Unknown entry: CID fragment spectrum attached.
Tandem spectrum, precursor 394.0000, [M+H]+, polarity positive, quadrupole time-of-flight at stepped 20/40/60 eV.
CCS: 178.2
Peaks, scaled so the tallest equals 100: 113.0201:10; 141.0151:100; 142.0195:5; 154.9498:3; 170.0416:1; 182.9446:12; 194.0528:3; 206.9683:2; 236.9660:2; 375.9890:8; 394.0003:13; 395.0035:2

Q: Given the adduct [M+H]+, what is the neutral mass? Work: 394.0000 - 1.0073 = 392.9927 Da.
Elemental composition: C16H10BrF2N3O2, +0.7 ppm, RDBE 12.
Reading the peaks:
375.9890 C16H9BrF2N3O+, loss of water (H2O)
194.0528 C9H6F2N3+, loss of C7H5BrO2
141.0151 C7H3F2O+, loss of C9H8BrN3O
113.0201 C6H3F2+, loss of C10H8BrN3O2
Fragments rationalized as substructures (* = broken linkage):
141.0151 *C(=O)c1c(F)cccc1F
113.0201 *c1c(F)cccc1F
We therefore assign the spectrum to o1nc(CNC(=O)c2c(F)cccc2F)nc1-c1cccc(Br)c1, a compound of formula C16H10BrF2N3O2.
